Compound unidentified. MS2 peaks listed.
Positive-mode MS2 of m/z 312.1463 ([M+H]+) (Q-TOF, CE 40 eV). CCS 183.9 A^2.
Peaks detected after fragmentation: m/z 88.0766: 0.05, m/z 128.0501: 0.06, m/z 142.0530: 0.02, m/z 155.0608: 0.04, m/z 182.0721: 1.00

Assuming [M+H]+, what neutral mass results? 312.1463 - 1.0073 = 311.1390 Da.
Formula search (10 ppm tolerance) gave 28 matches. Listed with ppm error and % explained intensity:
C16H17N5O2 +2.6 ppm, 100%
C11H18ClN9 +5.3 ppm, 11%
C11H15F2N9 -9.1 ppm, 14%
Fragments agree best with C16H17N5O2, which has 11 rings plus double bonds and a +2.6 ppm error.
Subformula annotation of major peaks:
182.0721 C11H8N3+, loss of C5H10N2O2
155.0608 C10H7N2+, loss of C6H11N3O2
128.0501 C9H6N+, loss of C7H12N4O2
88.0766 C4H10NO+, loss of C12H8N4O
Portions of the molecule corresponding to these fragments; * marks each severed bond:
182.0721 *Cc1nc(-c2cccc(C#N)c2)c[nH]1
155.0608 *Cc1nc(-c2cccc(*)c2)c[nH]1
88.0766 *N1CCOCC1
Correct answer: N#Cc1cccc(-c2c[nH]c(CNC(=O)N3CCOCC3)n2)c1 with formula C16H17N5O2
